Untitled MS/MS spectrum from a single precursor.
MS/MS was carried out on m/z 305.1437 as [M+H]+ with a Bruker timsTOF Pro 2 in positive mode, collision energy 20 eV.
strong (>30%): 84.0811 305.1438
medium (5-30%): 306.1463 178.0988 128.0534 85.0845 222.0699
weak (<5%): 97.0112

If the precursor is [M+H]+, then M = 305.1437 - 1.0073 = 304.1364 Da.
Formula: C15H20N4OS, +2.1 ppm, RDBE 8 (one of 32 candidates at 10 ppm).
Reading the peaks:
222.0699 C10H12N3OS+, loss of C5H9N
178.0988 C9H12N3O+, loss of C6H9NS
128.0534 C6H10NS+, loss of C9H11N3O
97.0112 C5H5S+, loss of C10H16N4O
84.0811 C5H10N+, loss of C10H11N3OS; tetrahydropyridinium (piperidine type)
Compound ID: N-methyl-1-(piperidin-3-yl)-N-[(thiophen-3-yl)methyl]-1H-pyrazole-3-carboxamide; molecular formula C15H20N4OS; SMILES CN(Cc1ccsc1)C(=O)c1ccn(C2CCCNC2)n1
